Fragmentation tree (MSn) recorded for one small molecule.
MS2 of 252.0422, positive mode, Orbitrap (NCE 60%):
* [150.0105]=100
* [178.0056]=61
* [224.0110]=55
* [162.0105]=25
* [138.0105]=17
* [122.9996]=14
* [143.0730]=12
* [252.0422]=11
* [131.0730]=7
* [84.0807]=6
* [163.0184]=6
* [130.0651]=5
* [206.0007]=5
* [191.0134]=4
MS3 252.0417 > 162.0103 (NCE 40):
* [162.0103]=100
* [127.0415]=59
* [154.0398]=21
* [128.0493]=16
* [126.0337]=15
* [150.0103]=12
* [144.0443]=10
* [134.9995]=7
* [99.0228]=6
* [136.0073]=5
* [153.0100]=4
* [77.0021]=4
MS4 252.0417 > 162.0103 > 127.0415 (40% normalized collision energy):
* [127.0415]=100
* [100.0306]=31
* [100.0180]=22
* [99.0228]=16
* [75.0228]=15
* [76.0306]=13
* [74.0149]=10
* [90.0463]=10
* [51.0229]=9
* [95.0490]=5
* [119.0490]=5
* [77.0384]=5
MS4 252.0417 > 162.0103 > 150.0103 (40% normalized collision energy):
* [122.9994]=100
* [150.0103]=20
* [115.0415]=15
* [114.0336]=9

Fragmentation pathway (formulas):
C12H11ClNO3+ -(C3H6O3)-> C9H5ClN+ -(Cl)-> C9H5N+
C12H11ClNO3+ -(C3H6O3)-> C9H5ClN+ -(C)-> C8H5ClN+
- PRECURSOR_TYPE: [M+H]+
- Neutral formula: C12H10ClNO3
- Structure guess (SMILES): CCn1cc(C(=O)O)c(=O)c2cc(Cl)ccc21
- Best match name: 6-chloro-1-ethyl-4-oxo-1,4-dihydroquinoline-3-carboxylic acid
